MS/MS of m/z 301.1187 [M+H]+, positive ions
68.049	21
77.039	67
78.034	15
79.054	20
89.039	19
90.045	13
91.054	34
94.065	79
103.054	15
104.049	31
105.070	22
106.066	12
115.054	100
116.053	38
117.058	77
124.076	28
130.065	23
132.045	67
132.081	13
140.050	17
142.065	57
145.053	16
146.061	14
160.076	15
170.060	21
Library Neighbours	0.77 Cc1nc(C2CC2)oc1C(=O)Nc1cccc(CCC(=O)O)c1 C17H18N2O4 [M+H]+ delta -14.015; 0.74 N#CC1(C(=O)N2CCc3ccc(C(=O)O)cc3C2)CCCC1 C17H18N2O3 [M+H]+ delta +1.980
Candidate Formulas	C16H16N2O4 (+1.4 ppm), C9H13F5N6 (-2.5 ppm), C14H13FN6O (-6.9 ppm), C9H21N2O7P (+9.3 ppm); 43 CHNOPSFCl formulas within 10 ppm
Formula	C16H16N2O4
Smiles	Cc1nc(C2CC2)oc1C(=O)Nc1cccc(CC(=O)O)c1
Instrument	Bruker timsTOF Pro 2
Collision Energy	60 eV
Ccs	162.9
